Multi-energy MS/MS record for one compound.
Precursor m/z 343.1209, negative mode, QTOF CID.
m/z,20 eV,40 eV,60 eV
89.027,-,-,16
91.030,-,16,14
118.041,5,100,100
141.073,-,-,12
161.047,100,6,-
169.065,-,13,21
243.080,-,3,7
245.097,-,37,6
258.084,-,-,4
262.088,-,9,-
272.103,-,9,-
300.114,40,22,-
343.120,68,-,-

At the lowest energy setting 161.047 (C7H5N4O-) is the base peak; at the highest, 118.041 (C6H4N3-) is.
- Precursor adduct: [M-H]-
- Which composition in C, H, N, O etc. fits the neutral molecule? C20H16N4O2
- Canonical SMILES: O=C(NCc1ccc(-c2ccc(O)cc2)cc1)c1ccc2nncn2c1
